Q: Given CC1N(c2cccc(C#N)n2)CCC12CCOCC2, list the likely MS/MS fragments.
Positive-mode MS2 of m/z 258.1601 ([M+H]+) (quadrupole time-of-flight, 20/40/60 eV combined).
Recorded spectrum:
258.1608:59 132.0561:100 120.0562:3 105.0453:9 103.0297:33 95.0863:4 93.0706:3 78.0347:3 76.0189:6
